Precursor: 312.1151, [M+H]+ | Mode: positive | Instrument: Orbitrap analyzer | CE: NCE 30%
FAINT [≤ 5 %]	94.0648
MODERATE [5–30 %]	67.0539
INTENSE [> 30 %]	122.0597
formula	C17H14FN3O2
fragments	122.0597 C7H8NO+
smiles	c1(-c2ccccc2F)ccc(=O)n(Cc2ncc(C3CC3)o2)n1
